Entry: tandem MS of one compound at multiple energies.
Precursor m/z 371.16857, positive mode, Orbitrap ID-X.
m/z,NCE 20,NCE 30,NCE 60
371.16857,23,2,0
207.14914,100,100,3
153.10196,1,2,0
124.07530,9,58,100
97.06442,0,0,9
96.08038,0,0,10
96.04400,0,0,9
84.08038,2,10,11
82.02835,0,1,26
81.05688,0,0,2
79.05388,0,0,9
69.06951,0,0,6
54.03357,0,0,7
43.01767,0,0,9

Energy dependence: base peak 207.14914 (C12H19N2O+) at low CE -> 124.07530 (C7H10NO+) at high CE.
adduct: [M+H]+
fragments: 207.14914 C12H19N2O+; 124.07530 C7H10NO+; 96.08038 C6H10N+; 84.08038 C5H10N+; 82.02835 C4H4NO+
formula: C17H21F3N4O2
smiles: CC(C)c1ocnc1CN1CCC(Oc2nccc(C(F)(F)F)n2)CC1
